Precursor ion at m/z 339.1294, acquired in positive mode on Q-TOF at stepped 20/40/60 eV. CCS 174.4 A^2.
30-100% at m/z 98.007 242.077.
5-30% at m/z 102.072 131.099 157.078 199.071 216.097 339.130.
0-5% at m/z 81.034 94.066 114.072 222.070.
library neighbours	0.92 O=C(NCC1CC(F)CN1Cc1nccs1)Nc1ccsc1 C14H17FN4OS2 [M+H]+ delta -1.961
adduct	[M+H]+
neutral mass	338.1213
formula	C15H19FN4O2S
fragments	242.077 C10H13FN3OS+; 216.097 C9H15FN3S+; 199.071 C9H12FN2S+; 157.078 C7H10FN2O+; 131.099 C6H12FN2+; 114.072 C6H9FN+; 102.072 C5H9FN+
groups	tertiary amine; urea; pyrrolidine; furan; thiazole
smiles	O=C(NCc1ccoc1)NCC1CC(F)CN1Cc1nccs1
